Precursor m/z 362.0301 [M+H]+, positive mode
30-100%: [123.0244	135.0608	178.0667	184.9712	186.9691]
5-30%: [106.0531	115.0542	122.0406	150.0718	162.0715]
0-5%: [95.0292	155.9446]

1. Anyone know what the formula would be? C16H13BrFN3O
2. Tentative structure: Fc1ccc(-c2nc(CCNc3cncc(Br)c3)co2)cc1
3. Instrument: Bruker timsTOF Pro 2
4. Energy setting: 40 eV
5. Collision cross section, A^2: 177.6
